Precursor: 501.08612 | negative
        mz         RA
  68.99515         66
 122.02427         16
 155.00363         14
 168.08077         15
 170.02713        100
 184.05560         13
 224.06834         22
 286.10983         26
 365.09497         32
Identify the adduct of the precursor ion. [M+Cl]-
Formulas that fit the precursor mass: C22H21F3N2O4S (-1.5 ppm), C13H21ClFN10O4P (+2.1 ppm), C29H23O2PS (+2.3 ppm), C16H25F2N6O2PS2 (-4.1 ppm); 190 CHNOPSFCl formulas within 5 ppm
Neutral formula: C22H21F3N2O4S
Composition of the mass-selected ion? C22H21ClF3N2O4S-
Major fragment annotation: 68.99515 CF3-
Class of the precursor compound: Anilides
Please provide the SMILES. C(CO)n1cc(C(=O)Nc2ccc(S(C)(=O)=O)cc2)c(C)c1-c1ccccc1C(F)(F)F
Name: Esaxerenone
Instrument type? Orbitrap ID-X
CE: 60% (normalized)
